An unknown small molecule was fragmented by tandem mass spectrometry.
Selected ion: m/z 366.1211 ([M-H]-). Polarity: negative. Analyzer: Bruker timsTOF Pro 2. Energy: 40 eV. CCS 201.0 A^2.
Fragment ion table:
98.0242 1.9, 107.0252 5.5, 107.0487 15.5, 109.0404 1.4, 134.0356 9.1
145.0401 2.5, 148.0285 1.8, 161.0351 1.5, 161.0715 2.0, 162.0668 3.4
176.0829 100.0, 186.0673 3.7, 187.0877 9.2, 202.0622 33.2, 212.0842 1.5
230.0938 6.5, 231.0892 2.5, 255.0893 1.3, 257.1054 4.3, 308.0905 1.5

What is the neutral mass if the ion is [M-H]-? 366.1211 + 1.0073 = 367.1284 Da.
Formula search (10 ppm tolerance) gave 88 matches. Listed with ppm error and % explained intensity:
C18H17N5O4 +0.9 ppm, 100%
C15H18FN5O5 -2.2 ppm, 100%
C13H18ClN9O2 +3.2 ppm, 100%
C16H22N3O5P -3.6 ppm, 100%
Tie-break: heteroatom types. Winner C18H17N5O4 (+0.9 ppm, RDBE 13); runner-up C15H18FN5O5 needs more element kinds.
Can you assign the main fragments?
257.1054 C13H13N4O2-, loss of C5H3NO2
230.0938 C12H12N3O2-, loss of C6H4N2O2
202.0622 C10H8N3O2-, loss of C8H8N2O2
186.0673 C10H8N3O-, loss of C8H8N2O3
176.0829 C9H10N3O-, loss of C9H6N2O3
162.0668 C8H8N3O-, loss of C10H8N2O3
134.0356 C6H4N3O-, loss of C12H12N2O3
107.0252 C5H3N2O-, loss of C13H13N3O3
Product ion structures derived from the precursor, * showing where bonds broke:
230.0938 *CCC(=O)Nc1ccc(NC(=O)C2CC2)nc1
202.0622 *C(=O)Nc1ccc(NC(=O)C2CC2)nc1
176.0829 *Nc1ccc(NC(=O)C2CC2)nc1
162.0668 *CCC(=O)Nc1ccc(N*)nc1
Our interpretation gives N-(5-{3-[3-(furan-3-yl)-1,2,4-oxadiazol-5-yl]propanamido}pyridin-2-yl)cyclopropanecarboxamide (C18H17N5O4): C(=O)(CCc1nc(-c2ccoc2)no1)Nc1ccc(NC(=O)C2CC2)nc1
